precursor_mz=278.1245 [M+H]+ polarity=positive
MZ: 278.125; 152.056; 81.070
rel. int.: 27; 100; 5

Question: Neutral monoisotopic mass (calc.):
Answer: 277.1175
Question: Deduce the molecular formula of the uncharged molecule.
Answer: C12H15N5O3
Question: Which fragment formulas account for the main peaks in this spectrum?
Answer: 152.056 C5H6N5O+; 81.070 C6H9+
Question: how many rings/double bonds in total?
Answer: 8
Question: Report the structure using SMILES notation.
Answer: C=C1C(CO)C(O)CC1n1cnc2c(=O)nc(N)[nH]c21
Question: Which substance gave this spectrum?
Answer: Entecavir
Question: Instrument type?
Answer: Orbitrap ID-X
Question: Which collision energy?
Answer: 20% (normalized)
